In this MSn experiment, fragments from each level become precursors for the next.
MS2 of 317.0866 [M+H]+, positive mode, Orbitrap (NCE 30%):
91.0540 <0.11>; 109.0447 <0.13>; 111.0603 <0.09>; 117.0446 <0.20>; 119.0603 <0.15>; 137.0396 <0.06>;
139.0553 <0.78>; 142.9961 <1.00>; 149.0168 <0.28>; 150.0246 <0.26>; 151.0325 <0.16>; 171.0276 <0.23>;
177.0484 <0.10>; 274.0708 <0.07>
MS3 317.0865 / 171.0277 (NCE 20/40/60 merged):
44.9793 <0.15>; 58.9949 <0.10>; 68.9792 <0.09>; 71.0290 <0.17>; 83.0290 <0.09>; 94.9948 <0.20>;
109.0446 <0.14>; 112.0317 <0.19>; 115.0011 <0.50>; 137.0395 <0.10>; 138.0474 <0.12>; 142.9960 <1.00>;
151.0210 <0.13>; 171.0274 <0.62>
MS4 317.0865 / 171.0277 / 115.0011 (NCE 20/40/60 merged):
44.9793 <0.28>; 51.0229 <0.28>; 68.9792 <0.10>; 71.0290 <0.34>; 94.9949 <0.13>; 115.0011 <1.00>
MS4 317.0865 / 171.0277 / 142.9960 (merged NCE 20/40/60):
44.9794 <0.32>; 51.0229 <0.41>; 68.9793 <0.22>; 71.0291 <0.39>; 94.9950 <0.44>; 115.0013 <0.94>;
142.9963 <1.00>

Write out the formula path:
C15H14FN4OS+, minus C7H6N4 gives C8H8FOS+, minus C3H4O gives C5H4FS+
C15H14FN4OS+, minus C7H6N4 gives C8H8FOS+, minus C2H4 gives C6H4FOS+
- Which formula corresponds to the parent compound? C15H13FN4OS
- Structure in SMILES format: Fc1ccccc1OCCSc1nnnn1-c1ccccc1
